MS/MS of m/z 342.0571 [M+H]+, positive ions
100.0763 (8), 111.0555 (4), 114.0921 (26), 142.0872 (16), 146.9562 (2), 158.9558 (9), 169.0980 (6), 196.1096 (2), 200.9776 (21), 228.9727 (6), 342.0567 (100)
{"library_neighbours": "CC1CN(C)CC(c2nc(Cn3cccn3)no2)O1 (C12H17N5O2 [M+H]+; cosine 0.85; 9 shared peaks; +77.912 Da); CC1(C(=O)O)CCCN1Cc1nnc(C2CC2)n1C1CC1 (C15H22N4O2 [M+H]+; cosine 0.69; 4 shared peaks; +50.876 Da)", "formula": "C12H16BrN5O2", "smiles": "CC1CN(C)CC(c2nc(Cn3cc(Br)cn3)no2)O1", "instrument": "Bruker timsTOF Pro 2", "collision_energy": "20 eV", "ccs": "179.3"}
